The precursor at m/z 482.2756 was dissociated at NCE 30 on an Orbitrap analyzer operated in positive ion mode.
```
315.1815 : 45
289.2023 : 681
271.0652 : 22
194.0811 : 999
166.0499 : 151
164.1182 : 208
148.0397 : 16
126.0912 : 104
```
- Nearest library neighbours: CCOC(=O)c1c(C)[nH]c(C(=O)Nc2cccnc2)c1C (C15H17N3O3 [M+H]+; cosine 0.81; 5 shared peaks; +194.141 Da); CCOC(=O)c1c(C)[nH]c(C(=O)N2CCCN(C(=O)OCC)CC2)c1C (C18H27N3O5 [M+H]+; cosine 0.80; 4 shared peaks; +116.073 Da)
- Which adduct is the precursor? [M+H]+
- Formula: C26H35N5O4
- MS2 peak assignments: 315.1815 C17H23N4O2+, 289.2023 C16H25N4O+, 194.0811 C10H12NO3+, 166.0499 C8H8NO3+, 164.1182 C9H14N3+, 126.0912 C7H12NO+
- Tentative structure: CCOC(=O)c1[nH]c(C)c(C(=O)N2CCC(CC(=O)N3CCN(c4ccccn4)CC3)CC2)c1C
